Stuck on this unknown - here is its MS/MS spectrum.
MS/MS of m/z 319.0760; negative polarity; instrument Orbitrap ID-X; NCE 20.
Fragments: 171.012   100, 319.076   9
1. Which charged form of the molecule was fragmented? [M-H]-
2. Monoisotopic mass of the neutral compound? 320.0831
3. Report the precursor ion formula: C15H15N2O4S-
4. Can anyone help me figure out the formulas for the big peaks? 171.012 C7H7O3S-
5. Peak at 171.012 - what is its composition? C7H7O3S-
6. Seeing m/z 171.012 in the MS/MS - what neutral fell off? C8H8N2O
7. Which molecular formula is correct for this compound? C15H16N2O4S
8. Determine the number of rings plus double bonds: 9
9. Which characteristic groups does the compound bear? amide; methoxy; sulfonamide; benzene ring
10. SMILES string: COc1ccc(S(=O)(=O)NNC(=O)c2ccccc2C)cc1
